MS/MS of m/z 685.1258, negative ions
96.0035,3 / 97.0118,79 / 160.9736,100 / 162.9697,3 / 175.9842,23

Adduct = [2M-H]-
Neutral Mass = 343.0660
Formula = C13H17N3O4S2
Precursor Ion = C26H33N6O8S4-
Groups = carboxylic acid; sulfonamide; thiophene; pyrazole
Smiles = Cc1ccsc1S(=O)(=O)NC(C(=O)O)c1c(C)nn(C)c1C
Name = 2-(3-methylthiophene-2-sulfonamido)-2-(1,3,5-trimethyl-1H-pyrazol-4-yl)acetic acid
Instrument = Bruker timsTOF Pro 2
Collision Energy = 60 eV
Ccs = 238.6
